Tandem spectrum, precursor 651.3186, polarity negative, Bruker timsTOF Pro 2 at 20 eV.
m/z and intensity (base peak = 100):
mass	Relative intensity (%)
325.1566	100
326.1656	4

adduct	[2M-H]-
formula	C19H22N2O3
fragments	325.1566 C19H21N2O3-
